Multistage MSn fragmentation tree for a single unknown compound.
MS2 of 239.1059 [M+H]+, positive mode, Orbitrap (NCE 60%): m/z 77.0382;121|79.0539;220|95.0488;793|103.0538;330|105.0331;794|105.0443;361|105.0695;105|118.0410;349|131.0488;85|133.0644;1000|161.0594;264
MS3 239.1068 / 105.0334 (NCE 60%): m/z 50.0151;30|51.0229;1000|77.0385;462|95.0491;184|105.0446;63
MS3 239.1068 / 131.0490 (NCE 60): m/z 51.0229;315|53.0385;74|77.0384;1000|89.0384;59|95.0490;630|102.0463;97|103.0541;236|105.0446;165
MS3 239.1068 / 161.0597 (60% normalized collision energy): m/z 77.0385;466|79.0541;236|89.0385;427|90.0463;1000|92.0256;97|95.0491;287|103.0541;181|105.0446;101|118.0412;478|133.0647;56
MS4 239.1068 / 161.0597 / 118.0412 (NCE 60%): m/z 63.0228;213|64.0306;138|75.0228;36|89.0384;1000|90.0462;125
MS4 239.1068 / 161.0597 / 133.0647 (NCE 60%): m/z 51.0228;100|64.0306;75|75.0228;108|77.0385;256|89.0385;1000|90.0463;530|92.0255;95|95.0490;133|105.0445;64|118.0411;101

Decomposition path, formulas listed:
C16H15O2+, minus C9H10O gives C7H5O+
C16H15O2+, minus C7H8O gives C9H7O+
C16H15O2+, minus C6H6 gives C10H9O2+, minus C2H3O gives C8H6O+
C16H15O2+, minus C6H6 gives C10H9O2+, minus CO gives C9H9O+
1. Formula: C16H14O2
2. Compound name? 4-Methoxychalcone
3. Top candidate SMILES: COc1ccc(C=CC(=O)c2ccccc2)cc1
4. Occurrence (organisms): Ficus lyrata
